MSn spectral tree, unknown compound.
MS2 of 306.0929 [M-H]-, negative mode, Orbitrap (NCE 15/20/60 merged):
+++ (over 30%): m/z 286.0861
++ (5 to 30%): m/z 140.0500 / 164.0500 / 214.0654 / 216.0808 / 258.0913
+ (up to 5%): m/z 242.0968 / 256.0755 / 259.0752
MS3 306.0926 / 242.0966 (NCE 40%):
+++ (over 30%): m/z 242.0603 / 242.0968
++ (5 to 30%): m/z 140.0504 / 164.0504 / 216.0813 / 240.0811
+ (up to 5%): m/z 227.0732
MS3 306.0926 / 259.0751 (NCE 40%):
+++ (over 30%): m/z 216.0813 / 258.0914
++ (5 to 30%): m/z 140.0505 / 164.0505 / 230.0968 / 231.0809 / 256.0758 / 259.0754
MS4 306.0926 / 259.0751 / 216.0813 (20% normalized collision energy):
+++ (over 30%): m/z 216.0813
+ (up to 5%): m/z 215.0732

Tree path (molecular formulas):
C19H13FNO2-, minus CHFO2 gives C18H12N-
C19H13FNO2-, minus CH2FN gives C18H11O2-
FORMULA	C19H14FNO2
SMILES	N#CCc1ccccc1C#Cc1ccc(CCC(=O)O)c(F)c1
